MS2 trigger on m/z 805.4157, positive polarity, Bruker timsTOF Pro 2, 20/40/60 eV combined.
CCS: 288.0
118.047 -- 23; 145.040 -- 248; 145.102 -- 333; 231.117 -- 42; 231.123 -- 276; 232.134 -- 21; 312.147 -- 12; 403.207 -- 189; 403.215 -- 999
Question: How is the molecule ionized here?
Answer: [2M+H]+
Question: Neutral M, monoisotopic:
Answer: 402.2056
Question: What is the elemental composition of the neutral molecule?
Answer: C24H26N4O2
Question: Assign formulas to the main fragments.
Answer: 231.123 C12H15N4O+, 145.102 C11H13+, 145.040 C8H5N2O+
Question: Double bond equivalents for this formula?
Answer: 14
Question: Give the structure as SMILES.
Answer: C1CN(C(=O)c2ccc3[nH]cnc3c2)CCN1C(=O)C1(c2ccccc2C)CCC1
